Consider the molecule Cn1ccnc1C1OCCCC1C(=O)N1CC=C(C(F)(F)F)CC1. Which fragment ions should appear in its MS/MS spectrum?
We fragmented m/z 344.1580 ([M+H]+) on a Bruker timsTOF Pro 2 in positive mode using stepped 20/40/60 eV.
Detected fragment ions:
strong (>30%): 193.098 [C10H13N2O2+] 344.159 [C16H21F3N3O2+]
medium (5-30%): 111.044 [C6H7O2+] 147.092 109.040 [C5H5N2O+] 121.076 [C7H9N2+] 165.067 [C8H9N2O2+] 175.087
